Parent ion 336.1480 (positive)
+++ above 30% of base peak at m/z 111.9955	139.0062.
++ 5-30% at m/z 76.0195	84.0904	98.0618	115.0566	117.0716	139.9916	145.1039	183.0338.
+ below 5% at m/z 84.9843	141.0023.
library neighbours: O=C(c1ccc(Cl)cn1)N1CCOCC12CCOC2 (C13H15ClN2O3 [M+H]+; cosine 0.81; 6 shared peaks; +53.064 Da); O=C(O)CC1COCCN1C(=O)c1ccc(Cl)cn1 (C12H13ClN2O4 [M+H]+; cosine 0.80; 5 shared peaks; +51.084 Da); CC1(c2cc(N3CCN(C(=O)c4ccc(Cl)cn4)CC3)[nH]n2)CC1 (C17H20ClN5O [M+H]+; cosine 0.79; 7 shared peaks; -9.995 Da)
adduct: [M+H]+
neutral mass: 335.1401
candidate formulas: C8H24ClFN7O2P (+1.7 ppm), C17H22ClN3O2 (+2.0 ppm), C9H20F3N5O5 (-2.8 ppm); 47 CHNOPSFCl formulas within 10 ppm
formula: C17H22ClN3O2
fragments: 183.0338 C8H8ClN2O+; 139.9916 C6H3ClNO+; 139.0062 C6H4ClN2+; 111.9955 C5H3ClN+; 98.0618 C5H8NO+; 76.0195 C5H2N+
rdbe: 8
smiles: O=C(c1ccc(Cl)cn1)N1CCN(C(=O)C2CCCCC2)CC1
name: 1-(5-chloropyridine-2-carbonyl)-4-cyclohexanecarbonylpiperazine
instrument: Bruker timsTOF Pro 2
collision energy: 60 eV
ccs: 178.3
